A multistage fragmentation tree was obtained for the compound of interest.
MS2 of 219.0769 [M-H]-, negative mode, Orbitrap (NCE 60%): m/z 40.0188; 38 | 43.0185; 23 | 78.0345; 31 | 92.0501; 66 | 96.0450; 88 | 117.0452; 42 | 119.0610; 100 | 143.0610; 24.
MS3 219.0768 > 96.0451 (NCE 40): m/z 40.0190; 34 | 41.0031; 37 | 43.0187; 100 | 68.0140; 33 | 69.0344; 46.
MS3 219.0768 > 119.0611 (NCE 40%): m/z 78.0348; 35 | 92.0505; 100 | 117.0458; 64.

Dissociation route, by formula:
C11H11N2O3- -(C6H5NO2)-> C5H6NO-
C11H11N2O3- -(C4H4O3)-> C7H7N2-
- Give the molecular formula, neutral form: C11H12N2O3
- Structural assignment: O=C(O)C1CCCN1C(=O)c1ccncc1
